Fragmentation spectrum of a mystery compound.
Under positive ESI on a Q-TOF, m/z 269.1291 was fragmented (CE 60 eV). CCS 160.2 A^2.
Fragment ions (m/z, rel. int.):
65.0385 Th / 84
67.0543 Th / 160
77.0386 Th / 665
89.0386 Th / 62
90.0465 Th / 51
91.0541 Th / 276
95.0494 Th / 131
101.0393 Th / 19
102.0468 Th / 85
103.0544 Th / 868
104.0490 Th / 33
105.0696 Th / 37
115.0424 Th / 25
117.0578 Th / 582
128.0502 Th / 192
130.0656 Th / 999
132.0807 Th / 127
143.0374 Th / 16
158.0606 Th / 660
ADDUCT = [M+H]+
FORMULA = C16H16N2O2
SMILES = Cn1cc(C(=O)NCCc2ccco2)c2ccccc21
NAME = N-[2-(furan-2-yl)ethyl]-1-methyl-1H-indole-3-carboxamide
